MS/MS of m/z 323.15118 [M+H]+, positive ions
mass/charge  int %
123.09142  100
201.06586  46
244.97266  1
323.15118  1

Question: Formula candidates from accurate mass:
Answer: C15H27FO2S2 (+0.8 ppm), C17H23ClN2O2 (-2.8 ppm), C18H18N4O2 (+2.9 ppm), C10H22F4N4OS (-3.5 ppm); 22 CHNOPSFCl formulas within 5 ppm
Question: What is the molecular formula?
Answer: C18H18N4O2
Question: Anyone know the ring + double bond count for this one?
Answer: 12
Question: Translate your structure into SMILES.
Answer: CN(Cc1ccccn1)C(=O)CCc1nc2ccccc2c(=O)[nH]1
Question: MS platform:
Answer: Orbitrap ID-X
Question: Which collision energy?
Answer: 20% (normalized)
